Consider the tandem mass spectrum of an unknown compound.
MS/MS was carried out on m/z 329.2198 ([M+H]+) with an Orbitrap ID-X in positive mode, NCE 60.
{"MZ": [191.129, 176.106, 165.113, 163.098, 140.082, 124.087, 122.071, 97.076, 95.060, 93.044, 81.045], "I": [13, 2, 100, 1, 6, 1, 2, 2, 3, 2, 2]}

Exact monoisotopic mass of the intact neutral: 328.2124. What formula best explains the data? C16H24N8. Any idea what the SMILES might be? N1(c2nccc(N(C)C)n2)CCN(c2nccc(N(C)C)n2)CC1.
